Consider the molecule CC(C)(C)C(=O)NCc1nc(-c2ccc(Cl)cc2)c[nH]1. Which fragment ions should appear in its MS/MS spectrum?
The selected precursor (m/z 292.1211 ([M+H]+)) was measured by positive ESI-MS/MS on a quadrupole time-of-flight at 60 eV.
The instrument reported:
    [101.0389]=19
    [102.0466]=33
    [137.0158]=100
    [138.0120]=40
    [151.0193]=18
    [191.0377]=21
